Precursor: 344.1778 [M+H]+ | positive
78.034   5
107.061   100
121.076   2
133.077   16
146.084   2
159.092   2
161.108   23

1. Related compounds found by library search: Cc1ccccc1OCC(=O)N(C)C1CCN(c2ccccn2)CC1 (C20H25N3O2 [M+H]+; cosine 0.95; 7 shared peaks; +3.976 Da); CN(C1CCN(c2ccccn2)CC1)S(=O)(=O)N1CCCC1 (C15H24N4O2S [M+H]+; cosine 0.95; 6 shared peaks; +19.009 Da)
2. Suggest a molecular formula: C19H22FN3O2
3. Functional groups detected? amide, benzene ring, pyridine, piperidine, aryl fluoride
4. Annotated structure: CN(C(=O)COc1ccccc1F)C1CCN(c2ccccn2)CC1
5. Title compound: 2-(2-fluorophenoxy)-N-methyl-N-[1-(pyridin-2-yl)piperidin-4-yl]acetamide
6. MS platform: Bruker timsTOF Pro 2
7. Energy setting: 40 eV
8. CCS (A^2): 175.8
